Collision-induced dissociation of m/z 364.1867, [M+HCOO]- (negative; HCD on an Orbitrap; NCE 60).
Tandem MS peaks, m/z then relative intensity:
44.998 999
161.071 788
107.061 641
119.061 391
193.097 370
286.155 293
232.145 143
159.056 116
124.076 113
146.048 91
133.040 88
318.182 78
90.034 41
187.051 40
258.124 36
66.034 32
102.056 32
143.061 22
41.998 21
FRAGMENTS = 286.155 C16H20N3O2-, 193.097 C10H13N2O2-, 161.071 C9H9N2O-, 119.061 C7H7N2-, 107.061 C6H7N2-
FORMULA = C17H25N3O3
GROUPS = amide; methoxy; secondary amine; benzene ring; pyrrolidine
SMILES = COC(C)C(=O)Nc1cccc(NC(=O)CCC2CCNC2)c1
